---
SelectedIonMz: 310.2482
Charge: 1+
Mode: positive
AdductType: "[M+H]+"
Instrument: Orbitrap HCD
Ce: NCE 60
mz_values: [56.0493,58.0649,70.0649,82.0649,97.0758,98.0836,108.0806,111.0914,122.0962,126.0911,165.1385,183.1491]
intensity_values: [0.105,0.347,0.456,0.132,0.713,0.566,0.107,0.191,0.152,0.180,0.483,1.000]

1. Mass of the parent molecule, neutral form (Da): 309.2416
2. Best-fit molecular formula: C17H31N3O2
3. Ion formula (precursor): C17H32N3O2+
4. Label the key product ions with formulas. 183.1491 C10H19N2O+; 165.1385 C10H17N2+; 98.0836 C5H10N2+; 97.0758 C5H9N2+; 70.0649 C4H8N+
5. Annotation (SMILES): O=C(CN1CCN(CC(O)C2CC2)CC1)N1CCCCCC1
